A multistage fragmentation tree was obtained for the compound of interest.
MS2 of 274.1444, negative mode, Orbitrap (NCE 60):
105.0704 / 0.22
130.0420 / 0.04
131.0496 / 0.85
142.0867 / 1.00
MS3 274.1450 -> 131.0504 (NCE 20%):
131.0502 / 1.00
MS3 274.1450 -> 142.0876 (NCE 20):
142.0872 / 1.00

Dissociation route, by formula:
C16H20NO3- -(C7H13NO2)-> C9H7O-
C16H20NO3- -(C9H8O)-> C7H12NO2-
adduct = [M-H]-
formula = C16H21NO3
smiles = O=C(Cc1ccccc1C)N1CCC(CC(=O)O)CC1
